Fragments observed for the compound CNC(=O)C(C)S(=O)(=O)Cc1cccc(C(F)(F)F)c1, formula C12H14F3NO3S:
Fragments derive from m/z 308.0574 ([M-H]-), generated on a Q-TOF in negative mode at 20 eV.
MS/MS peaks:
131.006   56
147.062   95
149.016   113
159.043   86
167.068   647
187.074   1000
221.996   63
223.005   26
244.096   46
251.035   31
308.057   95
